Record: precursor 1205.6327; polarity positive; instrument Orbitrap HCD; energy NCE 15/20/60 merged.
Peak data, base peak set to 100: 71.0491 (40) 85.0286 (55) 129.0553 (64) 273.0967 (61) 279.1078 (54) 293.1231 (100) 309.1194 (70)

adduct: [M+H]+
precursor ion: C59H97O25+
formula: C59H96O25
rdbe: 12
smiles: CC1OC(OC2C(CO)OC(OCC3OC(OC(=O)C45CCC(C)(C)CC4C4=CCC6C7(C)CCC(OC8OCC(O)C(O)C8OC8OC(C)C(O)C(O)C8O)C(C)(C)C7CCC6(C)C4(C)CC5)C(O)C(O)C3O)C(O)C2O)C(O)C(O)C1O
name: Hederasaponin B
